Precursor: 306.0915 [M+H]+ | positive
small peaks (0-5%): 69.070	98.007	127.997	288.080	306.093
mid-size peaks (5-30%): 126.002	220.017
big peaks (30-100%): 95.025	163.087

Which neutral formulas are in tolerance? C10H18ClF2NO5 (+0.2 ppm), C8H21Cl2N5OS (-0.5 ppm), C14H12F5NO (+1.0 ppm), C14H15N3O3S (+2.7 ppm), C9H16ClN7OS (+5.5 ppm); 53 CHNOPSFCl formulas within 10 ppm. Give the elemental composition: C14H15N3O3S. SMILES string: c1c(C(=O)O)csc1NC(=O)c1ccn(C2CCCC2)n1. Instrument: Bruker timsTOF Pro 2. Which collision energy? 20/40/60 eV combined. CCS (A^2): 175.6.
